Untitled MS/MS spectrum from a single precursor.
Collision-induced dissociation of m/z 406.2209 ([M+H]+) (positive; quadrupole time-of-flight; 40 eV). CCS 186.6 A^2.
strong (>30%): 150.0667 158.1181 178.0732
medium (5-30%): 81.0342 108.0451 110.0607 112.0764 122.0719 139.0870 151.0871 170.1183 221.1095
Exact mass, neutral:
405.2125
State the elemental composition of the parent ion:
C18H28N7O4+
How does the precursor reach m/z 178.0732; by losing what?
C11H20N2O3
Which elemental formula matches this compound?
C18H27N7O4
SMILES:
CCOC(=O)C1CCN(C(=O)CN(C)C(=O)C2=C(C)N(C)c3nnnn3C2)CC1
